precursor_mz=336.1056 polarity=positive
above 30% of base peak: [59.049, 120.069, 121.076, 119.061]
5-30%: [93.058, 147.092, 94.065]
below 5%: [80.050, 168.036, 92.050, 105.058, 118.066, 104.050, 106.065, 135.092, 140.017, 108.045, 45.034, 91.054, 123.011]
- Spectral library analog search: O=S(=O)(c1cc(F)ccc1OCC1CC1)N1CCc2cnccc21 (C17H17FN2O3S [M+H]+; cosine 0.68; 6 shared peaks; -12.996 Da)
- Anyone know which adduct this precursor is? [M+H]+
- Which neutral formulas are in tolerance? C11H19FN5O2PS (+0.6 ppm), C13H17N7S2 (-1.1 ppm), C11H21Cl2F2N3O2 (+1.3 ppm), C17H18FNO3S (-2.4 ppm), C12H21N3O4S2 (+2.9 ppm); 36 CHNOPSFCl formulas within 5 ppm
- What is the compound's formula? C12H21N3O4S2
- SMILES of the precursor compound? CN=S(=O)(c1ccc(NS(=O)(=O)CCOC)cc1)N(C)C
- Instrument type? Orbitrap ID-X
- CE: 60% (normalized)
